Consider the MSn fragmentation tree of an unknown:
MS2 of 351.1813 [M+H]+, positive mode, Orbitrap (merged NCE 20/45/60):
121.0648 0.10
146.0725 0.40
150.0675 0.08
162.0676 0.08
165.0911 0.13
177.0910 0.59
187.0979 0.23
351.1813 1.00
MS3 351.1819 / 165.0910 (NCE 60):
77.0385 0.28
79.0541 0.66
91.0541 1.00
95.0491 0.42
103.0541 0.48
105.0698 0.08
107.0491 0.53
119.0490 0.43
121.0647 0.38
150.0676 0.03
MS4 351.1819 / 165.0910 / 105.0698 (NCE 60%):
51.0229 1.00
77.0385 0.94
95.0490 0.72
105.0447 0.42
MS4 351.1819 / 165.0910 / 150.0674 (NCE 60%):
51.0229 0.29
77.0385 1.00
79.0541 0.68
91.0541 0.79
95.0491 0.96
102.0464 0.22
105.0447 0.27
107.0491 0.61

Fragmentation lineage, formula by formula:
C20H23N4O2+, minus C10H10N4 gives C10H13O2+, minus C2H4O2 gives C8H9+
C20H23N4O2+, minus C10H10N4 gives C10H13O2+, minus CH3 gives C9H10O2+
FORMULA: C20H22N4O2
SMILES: C1CN(c2nccn3nc(C4CC4)cc23)Cc2cc(OC)c(OC)cc21
